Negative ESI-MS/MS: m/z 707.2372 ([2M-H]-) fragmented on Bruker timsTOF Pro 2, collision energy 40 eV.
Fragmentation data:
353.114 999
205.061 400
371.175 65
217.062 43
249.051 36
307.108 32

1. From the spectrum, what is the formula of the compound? C19H18N2O5
2. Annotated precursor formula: C38H35N4O10-
3. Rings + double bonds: 12
4. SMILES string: c12cc(C(=O)N(CCc3ccccc3)CC(=O)O)ccc1OCC(=O)N2
